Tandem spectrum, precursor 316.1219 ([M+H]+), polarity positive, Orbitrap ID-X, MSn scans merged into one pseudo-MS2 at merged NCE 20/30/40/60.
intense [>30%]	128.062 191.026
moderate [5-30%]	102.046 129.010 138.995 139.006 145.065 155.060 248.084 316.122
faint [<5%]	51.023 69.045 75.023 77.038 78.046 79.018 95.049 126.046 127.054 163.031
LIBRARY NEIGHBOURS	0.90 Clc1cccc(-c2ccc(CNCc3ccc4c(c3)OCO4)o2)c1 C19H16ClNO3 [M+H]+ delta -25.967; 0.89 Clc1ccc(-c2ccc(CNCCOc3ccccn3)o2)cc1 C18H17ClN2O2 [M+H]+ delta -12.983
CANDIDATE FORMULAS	C14H21NO5S (+1.8 ppm), C17H18ClN3O (+2.5 ppm), C12H23F2NO2S2 (+2.5 ppm), C9H22ClN5O3S (+4.6 ppm); 20 CHNOPSFCl formulas within 5 ppm
FORMULA	C17H18ClN3O
FRAGMENTS	191.026 C11H8ClO+, 145.065 C10H9O+, 128.062 C10H8+
CLASS	Benzenoids > Benzene and substituted derivatives > Halobenzenes
GROUPS	secondary amine; benzene ring; furan; imidazole; aryl chloride
SMILES	Clc1cccc(-c2ccc(CNCCCn3ccnc3)o2)c1
NAME	N-{[5-(3-chlorophenyl)-2-furyl]methyl}-N-[3-(1H-imidazol-1-yl)propyl]amine
